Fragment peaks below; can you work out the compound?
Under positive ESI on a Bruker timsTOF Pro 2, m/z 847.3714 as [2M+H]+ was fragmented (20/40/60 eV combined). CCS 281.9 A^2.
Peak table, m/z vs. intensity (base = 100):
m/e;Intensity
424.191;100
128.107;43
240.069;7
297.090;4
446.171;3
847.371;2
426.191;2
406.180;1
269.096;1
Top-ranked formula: C20H29N3O5S. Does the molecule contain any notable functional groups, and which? amide; alcohol; sulfonamide; benzene ring; piperidine; pyrrolidine. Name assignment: 3-(diethylsulfamoyl)-N-(2-{3-hydroxy-8-azabicyclo[3.2.1]octan-8-yl}-2-oxoethyl)benzamide. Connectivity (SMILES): CCN(CC)S(=O)(=O)c1cccc(C(=O)NCC(=O)N2C3CCC2CC(O)C3)c1.
